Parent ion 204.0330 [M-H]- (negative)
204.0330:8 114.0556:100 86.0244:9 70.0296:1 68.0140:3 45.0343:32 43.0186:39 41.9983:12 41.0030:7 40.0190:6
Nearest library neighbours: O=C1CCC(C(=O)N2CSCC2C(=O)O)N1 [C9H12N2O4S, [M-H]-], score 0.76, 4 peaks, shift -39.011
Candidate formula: C7H11NO4S
Present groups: carboxylic acid, carbamate, thioether
Candidate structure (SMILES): O(CC)C(=O)N1CSCC1C(=O)O
Which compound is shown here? Telmesteine
Instrument: Orbitrap ID-X, MSn scans merged into one pseudo-MS2
Which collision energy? NCE 15/20/40/60 merged
